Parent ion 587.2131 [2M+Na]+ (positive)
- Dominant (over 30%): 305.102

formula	C15H14N4O2
precursor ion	C30H28N8NaO4+
instrument	Bruker timsTOF Pro 2
collision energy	20/40/60 eV combined
ccs	227.5
